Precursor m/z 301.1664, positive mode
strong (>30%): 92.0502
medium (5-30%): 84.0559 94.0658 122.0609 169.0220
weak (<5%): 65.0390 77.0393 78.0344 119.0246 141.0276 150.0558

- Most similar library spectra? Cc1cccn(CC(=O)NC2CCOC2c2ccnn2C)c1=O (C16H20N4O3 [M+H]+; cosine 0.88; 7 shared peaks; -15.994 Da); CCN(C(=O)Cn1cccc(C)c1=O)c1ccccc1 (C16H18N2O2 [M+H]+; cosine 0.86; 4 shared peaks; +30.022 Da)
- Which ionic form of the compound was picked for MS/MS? [M+H]+
- Write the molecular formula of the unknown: C16H20N4O2
- Peak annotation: 150.0558 C8H8NO2+, 122.0609 C7H8NO+, 94.0658 C6H8N+, 92.0502 C6H6N+, 84.0559 C3H6N3+
- Functional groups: amide, pyridine, pyrazole
- Inferred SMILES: Cc1cccn(CC(=O)Nc2ccnn2C2CCCC2)c1=O
- Instrument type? Bruker timsTOF Pro 2
- Collision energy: 60 eV
- CCS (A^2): 168.7
